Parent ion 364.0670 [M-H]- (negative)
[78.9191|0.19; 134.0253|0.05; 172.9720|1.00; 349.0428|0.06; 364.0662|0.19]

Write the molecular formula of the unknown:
C16H20BrN3O2
Fragmentation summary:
349.0428 C15H16BrN3O2-; 172.9720 C5H6BrN2-; 78.9191 Br-
Informative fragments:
78.9191 = bromide
Output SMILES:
COc1ccc(NC(=O)CC(C)n2nc(C)c(Br)c2C)cc1
MS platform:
Bruker timsTOF Pro 2
CE:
20/40/60 eV combined
CCS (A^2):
187.7
